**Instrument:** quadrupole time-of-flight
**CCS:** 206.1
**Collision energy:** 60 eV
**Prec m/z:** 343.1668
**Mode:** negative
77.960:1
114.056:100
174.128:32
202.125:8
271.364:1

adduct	[M-H]-
neutral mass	344.1736
formula	C19H24N2O4
fragments	202.125 C13H16NO-, 174.128 C12H16N-, 114.056 C5H8NO2-
smiles	CC(C)c1ccc(N2CCC(C(=O)N3CCC(C(=O)O)C3)C2=O)cc1
